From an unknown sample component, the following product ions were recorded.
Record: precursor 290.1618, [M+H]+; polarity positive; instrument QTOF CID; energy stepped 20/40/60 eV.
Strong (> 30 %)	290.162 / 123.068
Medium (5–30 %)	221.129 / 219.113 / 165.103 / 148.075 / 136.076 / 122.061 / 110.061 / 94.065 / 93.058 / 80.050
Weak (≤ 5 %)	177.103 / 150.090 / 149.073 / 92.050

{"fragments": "221.129 C12H17N2O2+, 165.103 C9H13N2O+, 136.076 C8H10NO+, 123.068 C5H7N4+, 122.061 C7H8NO+", "formula": "C14H19N5O2", "rdbe": "8", "groups": "methoxy; tertiary amine; pyridine; morpholine", "smiles": "COc1ccnc(CN2CCOC(Cn3ccnn3)C2)c1"}
